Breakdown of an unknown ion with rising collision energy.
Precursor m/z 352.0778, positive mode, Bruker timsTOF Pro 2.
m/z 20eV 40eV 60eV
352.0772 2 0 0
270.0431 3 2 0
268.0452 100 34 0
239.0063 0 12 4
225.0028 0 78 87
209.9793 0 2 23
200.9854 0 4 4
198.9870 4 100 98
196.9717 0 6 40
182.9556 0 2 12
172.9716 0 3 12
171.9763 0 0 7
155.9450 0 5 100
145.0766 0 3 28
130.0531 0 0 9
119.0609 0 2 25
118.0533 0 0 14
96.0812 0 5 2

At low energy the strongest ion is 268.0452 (C11H15BrN3+), but at high energy 155.9450 (C5H3BrN+) outgrows it.
Ion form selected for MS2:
[M+H]+
Fragment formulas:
268.0452 C11H15BrN3+; 225.0028 C9H10BrN2+; 209.9793 C8H7BrN2+; 198.9870 C7H8BrN2+; 196.9717 C7H6BrN2+; 182.9556 C6H4BrN2+; 172.9716 C5H6BrN2+; 155.9450 C5H3BrN+
Assigned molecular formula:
C14H18BrN5O
Structure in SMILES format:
Cc1noc(C(C)N2CCN(c3ncccc3Br)CC2)n1
